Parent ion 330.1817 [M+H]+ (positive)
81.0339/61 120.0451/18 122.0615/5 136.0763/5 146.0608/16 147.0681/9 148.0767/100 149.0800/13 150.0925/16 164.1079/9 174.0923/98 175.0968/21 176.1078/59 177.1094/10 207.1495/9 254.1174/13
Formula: C18H23N3O3
Smiles: CCN1CC(CN(C)C(=O)NCc2ccco2)Oc2ccccc21
Instrument: Bruker timsTOF Pro 2
Collision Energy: 40 eV
Ccs: 173.7
